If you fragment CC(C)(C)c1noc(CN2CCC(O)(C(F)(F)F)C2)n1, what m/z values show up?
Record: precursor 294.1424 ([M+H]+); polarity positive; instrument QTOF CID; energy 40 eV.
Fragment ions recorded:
DOMINANT, 30-100%	168.064
INTERMEDIATE, 5-30%	150.053
Ion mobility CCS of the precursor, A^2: 168.2
